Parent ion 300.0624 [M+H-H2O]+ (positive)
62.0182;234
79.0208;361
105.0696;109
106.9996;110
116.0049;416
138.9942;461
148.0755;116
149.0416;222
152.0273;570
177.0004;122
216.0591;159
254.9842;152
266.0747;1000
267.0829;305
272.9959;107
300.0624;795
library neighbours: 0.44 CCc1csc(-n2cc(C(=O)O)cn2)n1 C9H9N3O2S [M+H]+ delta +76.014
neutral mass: 317.0657
formula: C15H15N3OS2
fragments: 216.0591 C11H10N3S+; 152.0273 C6H6N3S+; 149.0416 C9H9S+
rdbe: 10
smiles: OC(CNc1nc2cnccc2s1)(c1cccs1)C1CC1
instrument: Orbitrap ID-X
collision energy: NCE 30%
